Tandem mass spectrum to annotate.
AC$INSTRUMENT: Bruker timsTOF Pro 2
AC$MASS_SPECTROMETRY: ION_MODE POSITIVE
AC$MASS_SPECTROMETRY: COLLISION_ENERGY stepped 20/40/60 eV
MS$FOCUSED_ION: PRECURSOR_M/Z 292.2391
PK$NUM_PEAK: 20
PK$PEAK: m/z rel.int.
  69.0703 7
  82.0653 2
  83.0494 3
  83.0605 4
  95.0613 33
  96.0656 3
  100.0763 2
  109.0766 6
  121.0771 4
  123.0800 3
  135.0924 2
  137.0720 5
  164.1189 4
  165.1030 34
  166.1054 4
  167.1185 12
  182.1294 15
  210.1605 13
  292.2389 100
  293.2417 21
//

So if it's [M+H]+, the molecule itself is 292.2391 - 1.0073 = 291.2318 Da.
10 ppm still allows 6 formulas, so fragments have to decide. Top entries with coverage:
C14H30FN3O2 -1.3 ppm, 5%
C17H29N3O +2.6 ppm, 84%
C15H34NO2P -3.1 ppm, 5%
C10H26FN9 +7.9 ppm, 17%
m/z 165.1030 is explained by C17H29N3O as C9H13N2O+; no subformula of C10H26FN9 matches it.
Assigned: C17H29N3O; ppm error +2.6; rings + double bonds 5.
The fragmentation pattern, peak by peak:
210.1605 C11H20N3O+, loss of C6H10
182.1294 C9H16N3O+, loss of C8H14
167.1185 C9H15N2O+, loss of C8H15N
165.1030 C9H13N2O+, loss of C8H17N
137.0720 C7H9N2O+, loss of C10H21N
109.0766 C6H9N2+, loss of C11H21NO
95.0613 C5H7N2+, loss of C12H23NO
83.0605 C4H7N2+, loss of C13H23NO
69.0703 C5H9+, loss of C12H21N3O; prenyl cation
Fragments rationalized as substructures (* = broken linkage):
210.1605 *C(C)NC1CCCOC1c1cnn(C)c1
182.1294 *NC1CCCOC1c1cnn(C)c1
167.1185 *C1CCCOC1c1cnn(C)c1
165.1030 *C1CCCOC1c1cnn(C)c1
So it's CC(C)=CCCC(C)NC1CCCOC1c1cnn(C)c1, which fits C17H29N3O.
